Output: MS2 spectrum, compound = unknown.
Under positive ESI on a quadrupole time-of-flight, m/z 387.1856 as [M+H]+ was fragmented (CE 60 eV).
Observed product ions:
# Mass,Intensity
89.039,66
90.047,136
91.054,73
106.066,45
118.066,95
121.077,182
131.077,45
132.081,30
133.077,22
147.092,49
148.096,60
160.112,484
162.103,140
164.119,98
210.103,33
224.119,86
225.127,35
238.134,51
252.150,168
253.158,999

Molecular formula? C20H26N4O2S. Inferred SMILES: Cc1nc2c(c(NCc3ccc(S(=O)(=O)N4CCCC4)cc3)n1)CCCC2.
